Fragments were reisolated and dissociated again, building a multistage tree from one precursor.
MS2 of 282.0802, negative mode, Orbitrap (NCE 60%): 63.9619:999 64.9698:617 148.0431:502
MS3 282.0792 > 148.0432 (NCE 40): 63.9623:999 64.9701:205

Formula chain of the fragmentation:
C13H16NO4S- -(C8H6O2)-> C5H10NO2S-
adduct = [M-H]-
formula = C13H17NO4S
smiles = Cc1ccc(S(=O)(=O)N2CCCCC2)cc1C(=O)O
